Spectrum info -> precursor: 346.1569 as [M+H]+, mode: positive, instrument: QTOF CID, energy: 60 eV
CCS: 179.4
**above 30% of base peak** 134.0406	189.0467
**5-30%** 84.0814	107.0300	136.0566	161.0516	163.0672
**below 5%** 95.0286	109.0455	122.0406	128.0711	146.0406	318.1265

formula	C18H20FN3O3
smiles	C1CC(C(=O)OCC)CN(C(=O)c2cncn2-c2ccc(F)cc2)C1
